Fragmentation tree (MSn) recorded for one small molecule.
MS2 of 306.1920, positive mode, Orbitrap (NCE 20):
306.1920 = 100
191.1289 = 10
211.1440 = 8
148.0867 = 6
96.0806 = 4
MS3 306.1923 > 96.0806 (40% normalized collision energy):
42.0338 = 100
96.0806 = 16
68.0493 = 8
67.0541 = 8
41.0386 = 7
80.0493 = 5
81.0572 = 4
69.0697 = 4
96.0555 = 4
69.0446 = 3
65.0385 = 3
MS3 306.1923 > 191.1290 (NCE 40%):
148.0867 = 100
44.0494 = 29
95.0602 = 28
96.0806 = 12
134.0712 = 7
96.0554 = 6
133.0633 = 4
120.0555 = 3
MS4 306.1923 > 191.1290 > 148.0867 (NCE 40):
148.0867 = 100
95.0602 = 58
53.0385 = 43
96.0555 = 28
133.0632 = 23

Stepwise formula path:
C15H24N5O2+ -(C9H14N4O2)-> C6H10N+
C15H24N5O2+ -(C5H9NO2)-> C10H15N4+ -(C2H5N)-> C8H10N3+
Adduct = [M+H]+
Formula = C15H23N5O2
Smiles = O=C(CN1CCC(Nc2ccncn2)CC1)N1CCOCC1
